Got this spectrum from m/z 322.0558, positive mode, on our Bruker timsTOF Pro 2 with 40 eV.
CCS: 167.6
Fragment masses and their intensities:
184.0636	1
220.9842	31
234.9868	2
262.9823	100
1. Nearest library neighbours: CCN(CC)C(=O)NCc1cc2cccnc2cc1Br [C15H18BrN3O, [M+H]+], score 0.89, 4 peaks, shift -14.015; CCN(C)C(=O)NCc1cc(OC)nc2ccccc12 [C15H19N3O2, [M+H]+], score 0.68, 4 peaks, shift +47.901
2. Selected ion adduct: [M+H]+
3. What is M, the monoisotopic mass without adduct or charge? 321.0477
4. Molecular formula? C14H16BrN3O
5. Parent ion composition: C14H17BrN3O+
6. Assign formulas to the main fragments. 262.9823 C11H8BrN2O+, 220.9842 C10H8BrN+
7. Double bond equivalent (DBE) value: 8
8. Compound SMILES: CCN(C)C(=O)NCc1cc2cccnc2cc1Br
